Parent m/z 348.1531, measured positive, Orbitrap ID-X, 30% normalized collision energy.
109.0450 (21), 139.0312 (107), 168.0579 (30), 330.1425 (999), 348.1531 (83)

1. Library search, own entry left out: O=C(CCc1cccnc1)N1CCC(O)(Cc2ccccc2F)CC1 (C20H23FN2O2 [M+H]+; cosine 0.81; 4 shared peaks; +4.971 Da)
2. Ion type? [M+H]+
3. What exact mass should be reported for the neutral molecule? 347.1452
4. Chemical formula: C20H23ClFNO
5. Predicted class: Organoheterocyclic compounds > Piperidines > Benzylpiperidines
6. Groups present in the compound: alcohol, tertiary amine, benzene ring, piperidine, aryl fluoride, aryl chloride
7. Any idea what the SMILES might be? OC(CN1CCC(Cc2ccc(F)cc2)CC1)c1ccc(Cl)cc1
8. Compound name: Eliprodil
